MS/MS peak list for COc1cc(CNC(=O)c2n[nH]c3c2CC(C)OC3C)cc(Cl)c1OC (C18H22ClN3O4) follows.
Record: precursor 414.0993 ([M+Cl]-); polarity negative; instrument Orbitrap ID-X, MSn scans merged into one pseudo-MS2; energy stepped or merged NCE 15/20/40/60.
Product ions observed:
s (over 30%): 107.0610 [C6H7N2-] 378.1214 [C18H21ClN3O4-]
m (5 to 30%): 54.0345 61.9876 168.9929 184.0161 334.0952 [C16H17ClN3O3-] 414.0983
